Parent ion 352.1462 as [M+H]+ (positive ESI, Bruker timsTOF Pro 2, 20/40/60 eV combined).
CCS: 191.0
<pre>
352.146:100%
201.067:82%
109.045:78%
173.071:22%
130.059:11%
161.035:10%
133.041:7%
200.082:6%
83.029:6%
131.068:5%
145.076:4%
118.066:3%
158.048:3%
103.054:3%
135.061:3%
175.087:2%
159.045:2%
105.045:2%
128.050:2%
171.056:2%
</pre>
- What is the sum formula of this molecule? C20H18FN3O2
- Rings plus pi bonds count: 13
- Inferred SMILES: O=C(c1ccc2c(c1)[nH]c(=O)n2C1CC1)N1CC(c2ccc(F)cc2)C1
- Name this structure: 1-cyclopropyl-5-[3-(4-fluorophenyl)azetidine-1-carbonyl]-2,3-dihydro-1H-1,3-benzodiazol-2-one
